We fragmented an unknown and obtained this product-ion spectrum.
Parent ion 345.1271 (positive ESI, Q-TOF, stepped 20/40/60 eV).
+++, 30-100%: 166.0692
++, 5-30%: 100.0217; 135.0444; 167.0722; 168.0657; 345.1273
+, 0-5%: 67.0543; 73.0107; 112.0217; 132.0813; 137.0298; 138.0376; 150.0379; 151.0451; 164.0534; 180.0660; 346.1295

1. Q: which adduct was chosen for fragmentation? [M+H]+
2. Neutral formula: C18H20N2O3S
3. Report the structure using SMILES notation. Cc1csc(C2(NC(=O)Cc3ccc4c(c3)OCO4)CCCC2)n1
